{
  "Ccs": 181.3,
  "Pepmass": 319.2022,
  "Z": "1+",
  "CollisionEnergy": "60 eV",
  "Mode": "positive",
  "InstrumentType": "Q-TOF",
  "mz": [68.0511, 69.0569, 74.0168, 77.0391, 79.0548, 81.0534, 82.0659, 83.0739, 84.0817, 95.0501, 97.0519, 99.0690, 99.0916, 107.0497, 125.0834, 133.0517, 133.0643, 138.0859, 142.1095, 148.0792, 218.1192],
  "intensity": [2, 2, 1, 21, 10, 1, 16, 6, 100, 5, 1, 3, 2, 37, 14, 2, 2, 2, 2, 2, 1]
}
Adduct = [M+H]+
Neutral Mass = 318.1943
Precursor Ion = C18H27N2O3+
Fragments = 125.0834 C7H11NO+, 107.0497 C7H7O+, 84.0817 C5H10N+, 82.0659 C5H8N+, 77.0391 C6H5+
Diagnostic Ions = 84.0817 = tetrahydropyridinium (piperidine type), 77.0391 = phenyl
Formula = C18H26N2O3
Rdbe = 7
Groups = amide, benzene ring, piperidine
Smiles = c1ccccc1OCC(=O)NC1CCN(C(=O)CC(C)C)CC1
